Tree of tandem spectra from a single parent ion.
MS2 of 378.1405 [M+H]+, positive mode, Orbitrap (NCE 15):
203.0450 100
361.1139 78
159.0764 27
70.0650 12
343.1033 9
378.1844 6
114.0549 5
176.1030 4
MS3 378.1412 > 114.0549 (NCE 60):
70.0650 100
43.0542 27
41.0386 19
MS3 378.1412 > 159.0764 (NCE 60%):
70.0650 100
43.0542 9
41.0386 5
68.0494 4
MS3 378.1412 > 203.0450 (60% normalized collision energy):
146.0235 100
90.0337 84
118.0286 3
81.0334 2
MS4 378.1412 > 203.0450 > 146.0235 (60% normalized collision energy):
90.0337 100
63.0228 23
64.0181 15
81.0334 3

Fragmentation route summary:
C16H20N5O6+ -(C11H12N4O4)-> C5H8NO2+
C16H20N5O6+ -(C10H9N3O3)-> C6H11N2O3+
C16H20N5O6+ -(C6H13N3O3)-> C10H7N2O3+ -(C2H3NO)-> C8H4NO2+
1. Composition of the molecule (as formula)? C16H19N5O6
2. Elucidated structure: NC(=O)NCCCC(NC(=O)Cn1c(=O)[nH]c2ccccc2c1=O)C(=O)O
